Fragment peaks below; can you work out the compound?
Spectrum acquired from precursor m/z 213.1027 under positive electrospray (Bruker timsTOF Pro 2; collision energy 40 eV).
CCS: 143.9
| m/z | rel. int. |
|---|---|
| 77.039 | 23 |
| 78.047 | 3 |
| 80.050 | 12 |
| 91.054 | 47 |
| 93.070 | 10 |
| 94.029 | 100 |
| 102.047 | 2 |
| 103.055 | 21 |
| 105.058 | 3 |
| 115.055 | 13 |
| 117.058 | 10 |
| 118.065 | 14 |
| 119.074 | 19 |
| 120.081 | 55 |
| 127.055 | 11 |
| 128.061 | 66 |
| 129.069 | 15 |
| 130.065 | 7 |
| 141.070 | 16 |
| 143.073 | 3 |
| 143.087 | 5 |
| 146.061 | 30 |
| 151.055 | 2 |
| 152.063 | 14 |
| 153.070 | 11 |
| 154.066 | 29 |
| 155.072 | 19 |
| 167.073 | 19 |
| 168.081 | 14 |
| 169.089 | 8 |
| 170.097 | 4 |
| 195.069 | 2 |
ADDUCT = [M+H-CH3OH]+
FORMULA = C14H16N2O2
SMILES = COCc1cccc(CNC(=O)c2ccc[nH]2)c1
NAME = N-{[3-(methoxymethyl)phenyl]methyl}-1H-pyrrole-2-carboxamide
